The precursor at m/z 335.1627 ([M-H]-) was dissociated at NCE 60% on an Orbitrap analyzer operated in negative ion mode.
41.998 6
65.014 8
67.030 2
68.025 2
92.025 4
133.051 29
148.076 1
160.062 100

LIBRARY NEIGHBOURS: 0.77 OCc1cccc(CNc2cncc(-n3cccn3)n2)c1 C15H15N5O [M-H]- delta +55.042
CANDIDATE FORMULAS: C18H20N6O (+0.3 ppm), C15H29O6P (-0.6 ppm), C15H29FN2OS2 (-1.7 ppm), C10H24N8O3S (+2.3 ppm), C17H33ClS2 (-3.7 ppm); 21 CHNOPSFCl formulas within 5 ppm
FORMULA: C18H20N6O
FRAGMENTS: 65.014 C3HN2-, 41.998 CNO-
DIAGNOSTIC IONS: 41.998 = cyanate
SMILES: c1cnn(-c2cc(NCCNC(=O)c3ccc(CC)cc3)ncn2)c1
